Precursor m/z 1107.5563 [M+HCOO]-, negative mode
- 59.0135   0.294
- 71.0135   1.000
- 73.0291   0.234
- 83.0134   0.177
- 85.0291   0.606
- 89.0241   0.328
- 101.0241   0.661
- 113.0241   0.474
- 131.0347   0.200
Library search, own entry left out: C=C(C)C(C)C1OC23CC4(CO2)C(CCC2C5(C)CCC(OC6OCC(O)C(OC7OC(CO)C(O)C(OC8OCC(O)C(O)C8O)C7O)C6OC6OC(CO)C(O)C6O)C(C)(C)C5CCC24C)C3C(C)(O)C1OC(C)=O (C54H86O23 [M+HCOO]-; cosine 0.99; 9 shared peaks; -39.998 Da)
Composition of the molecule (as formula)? C52H86O22
Compound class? Triterpenoids
Detected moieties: alcohol, glycoside
Which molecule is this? desglucoanagalloside B
Can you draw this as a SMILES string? C1CC(C)(C)CC2C13COC21CCC2C4(C)CCC(OC5OCC(OC6OC(CO)C(O)C(O)C6OC6OCC(O)C(O)C6O)C(O)C5OC5OC(CO)C(O)C(O)C5O)C(C)(CO)C4CCC2(C)C1(C)CC3O
In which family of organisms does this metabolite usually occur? Primulaceae
Which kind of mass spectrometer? Orbitrap ID-X
Which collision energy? merged NCE 15/20/60
